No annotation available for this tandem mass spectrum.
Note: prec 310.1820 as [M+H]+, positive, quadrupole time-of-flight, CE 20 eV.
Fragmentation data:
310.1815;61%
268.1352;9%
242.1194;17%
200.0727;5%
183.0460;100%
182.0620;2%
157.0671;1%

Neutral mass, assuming [M+H]+: 310.1820 - 1.0073 = 309.1747 Da.
Note: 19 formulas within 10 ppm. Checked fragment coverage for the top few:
C14H25F2NO4 -1.4 ppm, 100%
C17H24FNO3 +2.3 ppm, 100%
C13H23N7S +3.7 ppm, 100%
C9H23N7O5 -4.3 ppm, 100%
Both C17H24FNO3 and C13H23N7S annotate the same product ions, yet the formula is C17H24FNO3 (+2.3 ppm, RDBE 6).
Fragments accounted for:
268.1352 C14H19FNO3+, loss of propene (C3H6)
242.1194 C12H17FNO3+, loss of C5H8
200.0727 C9H11FNO3+, loss of C8H14
183.0460 C9H8FO3+, loss of C8H17N
Structural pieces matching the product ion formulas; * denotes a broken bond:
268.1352 *N(CC1CC1C)C(=O)c1cc(OC)c(OC)cc1F
242.1194 *N(C(=O)c1cc(OC)c(OC)cc1F)C(C)C
200.0727 *N(*)C(=O)c1cc(OC)c(OC)cc1F
183.0460 *C(=O)c1cc(OC)c(OC)cc1F
Our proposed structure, COc1cc(F)c(C(=O)N(CC2CC2C)C(C)C)cc1OC, matches the formula C17H24FNO3.
Without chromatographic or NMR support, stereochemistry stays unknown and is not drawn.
